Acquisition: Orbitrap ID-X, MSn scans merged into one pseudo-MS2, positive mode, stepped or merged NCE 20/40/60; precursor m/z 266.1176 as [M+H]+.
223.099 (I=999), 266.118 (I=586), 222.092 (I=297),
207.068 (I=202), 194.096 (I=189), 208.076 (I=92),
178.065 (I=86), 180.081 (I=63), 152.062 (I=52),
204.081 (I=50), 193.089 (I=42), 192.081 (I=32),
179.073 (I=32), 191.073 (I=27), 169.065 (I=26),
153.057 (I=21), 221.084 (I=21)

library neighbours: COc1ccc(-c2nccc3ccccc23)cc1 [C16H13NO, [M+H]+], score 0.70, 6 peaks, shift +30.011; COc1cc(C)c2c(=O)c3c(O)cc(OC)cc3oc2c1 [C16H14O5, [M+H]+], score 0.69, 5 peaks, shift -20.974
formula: C17H15NO2
fragments: 223.099 C15H13NO+, 222.092 C15H12NO+, 208.076 C14H10NO+, 207.068 C14H9NO+, 194.096 C14H12N+
class: Phenylquinolines
groups: phenol; methoxy; benzene ring; pyridine
smiles: COc1ccc2c(-c3ccc(O)c(C)c3)ccnc2c1
